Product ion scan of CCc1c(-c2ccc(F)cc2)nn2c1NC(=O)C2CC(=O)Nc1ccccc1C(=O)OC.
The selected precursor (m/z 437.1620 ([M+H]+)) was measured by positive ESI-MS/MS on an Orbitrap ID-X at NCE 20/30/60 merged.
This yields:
mz,intensity,formula
437.1621,100,C23H22FN4O4+
405.1357,50,C22H18FN4O3+
286.0991,30,C15H13FN3O2+
258.1037,97,C14H13FN3O+
258.0687,9,
215.0977,33,C13H12FN2+
206.1088,23,C11H13FN3+
200.0341,62,C11H6NO3+
